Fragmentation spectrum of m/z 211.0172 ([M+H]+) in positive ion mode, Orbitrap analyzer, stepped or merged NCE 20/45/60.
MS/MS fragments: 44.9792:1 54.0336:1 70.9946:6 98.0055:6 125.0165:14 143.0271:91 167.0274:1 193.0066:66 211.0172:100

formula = C8H6N2O3S
smiles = Cc1csc2ncc(C(=O)O)c(=O)n12
